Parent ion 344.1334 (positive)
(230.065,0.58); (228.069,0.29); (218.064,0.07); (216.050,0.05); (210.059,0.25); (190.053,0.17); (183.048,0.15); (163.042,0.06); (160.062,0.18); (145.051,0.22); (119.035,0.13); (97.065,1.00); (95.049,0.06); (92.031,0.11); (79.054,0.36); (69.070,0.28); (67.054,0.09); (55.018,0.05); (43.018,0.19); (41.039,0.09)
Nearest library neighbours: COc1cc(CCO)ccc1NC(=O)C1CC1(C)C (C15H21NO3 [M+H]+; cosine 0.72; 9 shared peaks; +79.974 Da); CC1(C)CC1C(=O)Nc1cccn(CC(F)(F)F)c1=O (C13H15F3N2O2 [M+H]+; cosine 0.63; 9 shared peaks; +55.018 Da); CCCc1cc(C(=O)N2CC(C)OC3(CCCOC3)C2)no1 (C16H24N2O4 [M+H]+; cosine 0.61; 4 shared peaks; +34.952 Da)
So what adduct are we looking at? [M+H]+
Which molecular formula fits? C14H16F3N5O2
Can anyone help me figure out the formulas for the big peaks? 230.065 C8H7F3N5+; 228.069 C8H8F2N5O+; 210.059 C8H6F2N5+; 145.051 C7H5N4+; 97.065 C6H9O+; 79.054 C6H7+; 69.070 C5H9+; 43.018 C2H3O+
To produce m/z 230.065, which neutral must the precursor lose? C6H10O2
What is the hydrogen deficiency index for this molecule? 8
Can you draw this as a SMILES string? FC(F)(F)c1nc(N2CCOC3(CCCOC3)C2)c2[nH]cnc2n1
Which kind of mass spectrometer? Orbitrap ID-X
CE: NCE 60%
